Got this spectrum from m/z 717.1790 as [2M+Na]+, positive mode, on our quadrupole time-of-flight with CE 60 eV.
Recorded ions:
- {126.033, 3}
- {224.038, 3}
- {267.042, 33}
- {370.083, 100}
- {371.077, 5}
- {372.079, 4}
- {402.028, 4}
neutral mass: 347.0940
formula: C16H17N3O4S
smiles: O=C(O)C1CCN(C(=O)CSc2nnc(-c3ccccc3)o2)CC1
